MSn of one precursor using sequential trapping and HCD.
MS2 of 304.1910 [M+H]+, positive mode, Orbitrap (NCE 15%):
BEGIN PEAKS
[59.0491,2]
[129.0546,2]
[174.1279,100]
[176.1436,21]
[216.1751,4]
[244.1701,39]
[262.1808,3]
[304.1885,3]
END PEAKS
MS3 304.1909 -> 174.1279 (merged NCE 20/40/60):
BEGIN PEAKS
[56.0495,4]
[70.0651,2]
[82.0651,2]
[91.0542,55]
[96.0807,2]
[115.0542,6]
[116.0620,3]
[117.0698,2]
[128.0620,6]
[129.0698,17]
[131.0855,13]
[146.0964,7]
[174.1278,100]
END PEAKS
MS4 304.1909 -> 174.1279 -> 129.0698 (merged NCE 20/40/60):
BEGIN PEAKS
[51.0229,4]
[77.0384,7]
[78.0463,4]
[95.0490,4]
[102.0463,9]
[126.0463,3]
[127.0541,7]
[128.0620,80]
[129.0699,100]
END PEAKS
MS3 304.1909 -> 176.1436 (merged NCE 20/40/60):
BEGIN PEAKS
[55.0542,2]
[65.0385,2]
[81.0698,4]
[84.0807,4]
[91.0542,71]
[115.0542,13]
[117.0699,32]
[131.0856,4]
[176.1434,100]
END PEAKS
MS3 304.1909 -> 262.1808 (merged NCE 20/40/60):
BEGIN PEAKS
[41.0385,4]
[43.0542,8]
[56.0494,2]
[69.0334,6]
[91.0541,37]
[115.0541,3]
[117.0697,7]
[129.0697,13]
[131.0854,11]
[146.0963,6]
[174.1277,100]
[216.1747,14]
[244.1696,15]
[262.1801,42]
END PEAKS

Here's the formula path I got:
C18H26NO3+ -(C6H10O3)-> C12H16N+ -(C2H7N)-> C10H9+
C18H26NO3+ -(C6H8O3)-> C12H18N+
C18H26NO3+ -(C2H2O)-> C16H24NO2+
{"formula": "C18H25NO3", "smiles": "c1ccc(C2CCCCN(C(=O)C(C)(C)OC(C)=O)C2)cc1"}
